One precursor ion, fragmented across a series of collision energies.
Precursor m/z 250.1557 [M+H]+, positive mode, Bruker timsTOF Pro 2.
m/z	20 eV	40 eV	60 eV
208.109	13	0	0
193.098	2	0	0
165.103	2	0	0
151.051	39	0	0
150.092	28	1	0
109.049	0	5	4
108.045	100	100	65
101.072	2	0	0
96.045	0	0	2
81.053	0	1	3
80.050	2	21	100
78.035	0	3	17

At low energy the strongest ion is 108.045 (C6H6NO+), but at high energy 80.050 (C5H6N+) outgrows it.
- Give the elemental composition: C13H19N3O2
- Elucidated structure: CC(C)Oc1ncccc1CNC(=O)N1CCC1
